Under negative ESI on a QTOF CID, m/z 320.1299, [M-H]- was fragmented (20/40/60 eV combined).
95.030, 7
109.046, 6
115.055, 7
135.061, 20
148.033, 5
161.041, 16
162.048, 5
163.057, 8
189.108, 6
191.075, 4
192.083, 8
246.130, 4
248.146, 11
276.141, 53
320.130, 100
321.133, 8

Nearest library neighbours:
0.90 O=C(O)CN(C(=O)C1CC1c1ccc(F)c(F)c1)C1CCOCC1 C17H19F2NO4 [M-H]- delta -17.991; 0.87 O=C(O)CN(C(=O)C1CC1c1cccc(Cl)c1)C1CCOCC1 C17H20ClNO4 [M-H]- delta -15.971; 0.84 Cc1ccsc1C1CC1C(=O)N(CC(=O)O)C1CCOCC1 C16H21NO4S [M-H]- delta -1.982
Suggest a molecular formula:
C17H20FNO4
Which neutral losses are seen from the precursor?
CO2 (carbon dioxide) to 276.141
Identify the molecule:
2-{1-[2-(3-fluorophenyl)cyclopropyl]-N-(oxan-4-yl)formamido}acetic acid
Q: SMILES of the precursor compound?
O=C(O)CN(C(=O)C1CC1c1cccc(F)c1)C1CCOCC1
